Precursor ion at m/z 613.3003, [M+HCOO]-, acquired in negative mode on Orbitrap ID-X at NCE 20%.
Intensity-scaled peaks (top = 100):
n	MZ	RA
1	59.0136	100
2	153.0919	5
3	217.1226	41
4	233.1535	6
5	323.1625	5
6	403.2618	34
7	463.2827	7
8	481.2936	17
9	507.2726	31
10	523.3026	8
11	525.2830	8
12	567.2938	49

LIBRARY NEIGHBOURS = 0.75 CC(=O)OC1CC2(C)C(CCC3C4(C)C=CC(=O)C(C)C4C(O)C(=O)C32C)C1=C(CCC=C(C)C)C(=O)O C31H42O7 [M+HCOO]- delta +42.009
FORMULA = C33H44O8
PRECURSOR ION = C34H45O10-
DIAGNOSTIC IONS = 59.0136 = acetate or sugar cross-ring ion
CLASS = Lipids and lipid-like molecules > Steroids and steroid derivatives > Steroid esters
SMILES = CC(=O)OC1CC2(C)C(CCC3C4(C)C=CC(=O)C(C)C4C(OC(C)=O)C(=O)C32C)C1=C(CCC=C(C)C)C(=O)O
NAME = helvolic acid
MAIN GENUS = Aspergillus
